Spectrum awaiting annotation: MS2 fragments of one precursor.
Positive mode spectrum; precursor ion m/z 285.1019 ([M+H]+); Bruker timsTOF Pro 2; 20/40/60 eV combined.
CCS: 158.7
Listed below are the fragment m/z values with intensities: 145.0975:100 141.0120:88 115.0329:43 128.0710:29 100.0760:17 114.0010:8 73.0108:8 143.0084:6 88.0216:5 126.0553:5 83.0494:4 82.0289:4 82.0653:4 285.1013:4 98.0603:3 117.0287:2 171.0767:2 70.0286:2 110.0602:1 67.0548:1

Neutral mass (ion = [M+H]+): 285.1019 - 1.0073 = 284.0946 Da.
Within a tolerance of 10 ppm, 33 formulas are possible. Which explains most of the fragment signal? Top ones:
C11H16N4O3S +1.1 ppm, 98%
C10H18ClFN2O4 +2.5 ppm, 75%
C9H18FN2O5P +3.1 ppm, 91%
C9H21N2O4PS -4.7 ppm, 73%
The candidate C11H16N4O3S wins on explained fragment intensity; error +1.1 ppm, RDBE 6.
Can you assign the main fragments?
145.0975 C6H13N2O2+, loss of C5H4N2OS
141.0120 C5H5N2OS+, loss of C6H12N2O2
128.0710 C6H10NO2+, loss of C5H7N3OS
115.0329 C4H7N2S+, loss of C7H10N2O3
100.0760 C5H10NO+, loss of C6H7N3O2S
Output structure Cc1csc(NC(=O)NCC2CCC(C(N)=O)O2)n1, formula C11H16N4O3S.
